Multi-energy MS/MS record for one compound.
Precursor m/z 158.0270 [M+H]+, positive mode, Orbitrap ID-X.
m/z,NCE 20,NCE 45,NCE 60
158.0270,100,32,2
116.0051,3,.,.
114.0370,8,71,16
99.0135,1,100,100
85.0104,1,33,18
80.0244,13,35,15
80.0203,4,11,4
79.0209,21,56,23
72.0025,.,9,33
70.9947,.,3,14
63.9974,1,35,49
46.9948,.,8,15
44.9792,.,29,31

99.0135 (C4H5NS+) becomes the base peak at high energy, while 158.0270 (C6H8NO2S+) holds that role at low energy.
Q: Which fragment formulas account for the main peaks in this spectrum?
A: 114.0370 C5H8NS+, 99.0135 C4H5NS+
Q: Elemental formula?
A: C6H7NO2S
Q: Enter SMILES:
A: CCc1ncsc1C(=O)O
